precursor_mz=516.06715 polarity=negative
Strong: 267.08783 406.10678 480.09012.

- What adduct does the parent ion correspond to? [M+Cl]-
- Calculate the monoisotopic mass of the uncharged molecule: 481.0975
- What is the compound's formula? C23H20ClN5O3S
- Which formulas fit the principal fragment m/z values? 480.09012 C23H19ClN5O3S-
- In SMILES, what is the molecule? COc1ccc(NC(=O)CSc2nc3nccnc3c(=O)n2Cc2ccc(C)cc2)cc1Cl
- Instrument: Orbitrap ID-X
- CE: NCE 15
